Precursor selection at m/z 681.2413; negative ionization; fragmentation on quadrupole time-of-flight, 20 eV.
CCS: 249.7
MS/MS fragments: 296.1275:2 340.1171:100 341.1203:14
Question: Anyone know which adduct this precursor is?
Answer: [2M-H]-
Question: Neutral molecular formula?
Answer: C17H18F3NO3
Question: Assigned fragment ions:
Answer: 340.1171 C17H17F3NO3-
Question: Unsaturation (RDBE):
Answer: 8
